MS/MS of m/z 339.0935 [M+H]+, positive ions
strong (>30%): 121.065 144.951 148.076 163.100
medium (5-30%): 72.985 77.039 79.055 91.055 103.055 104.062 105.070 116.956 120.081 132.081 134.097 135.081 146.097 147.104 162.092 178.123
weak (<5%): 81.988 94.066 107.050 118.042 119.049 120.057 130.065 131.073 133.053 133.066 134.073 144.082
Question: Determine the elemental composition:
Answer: C16H19ClN2O2S
Question: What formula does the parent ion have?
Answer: C16H20ClN2O2S+
Question: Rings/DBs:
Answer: 8
Question: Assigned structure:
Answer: COc1ccc(C(CN(C)C)NC(=O)c2sccc2Cl)cc1
Question: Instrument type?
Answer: Bruker timsTOF Pro 2
Question: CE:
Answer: 60 eV
Question: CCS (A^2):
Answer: 179.8
